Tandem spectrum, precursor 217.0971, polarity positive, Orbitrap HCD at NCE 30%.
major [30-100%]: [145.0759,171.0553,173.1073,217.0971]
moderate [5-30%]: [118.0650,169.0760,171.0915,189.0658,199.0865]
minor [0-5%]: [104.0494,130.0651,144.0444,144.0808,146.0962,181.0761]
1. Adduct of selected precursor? [M+H]+
2. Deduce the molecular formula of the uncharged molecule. C12H12N2O2
3. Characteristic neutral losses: H2O (water) to 199.0865, CO2 (carbon dioxide) to 173.1073, CH2O2 (formic acid (or H2O + CO)) to 171.0915
4. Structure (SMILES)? CCn1ncc(C(=O)O)c1-c1ccccc1
